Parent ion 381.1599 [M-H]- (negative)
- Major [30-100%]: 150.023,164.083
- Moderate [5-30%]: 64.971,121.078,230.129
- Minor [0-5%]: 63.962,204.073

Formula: C17H26N4O4S
Rdbe: 7
Name: 3-[3-(morpholine-4-sulfonyl)piperidine-1-carbonyl]-4,5,6,7-tetrahydro-2H-indazole
Smiles: O=C(c1[nH]nc2c1CCCC2)N1CCCC(S(=O)(=O)N2CCOCC2)C1
Instrument: Bruker timsTOF Pro 2
Collision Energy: 40 eV
Ccs: 197.6
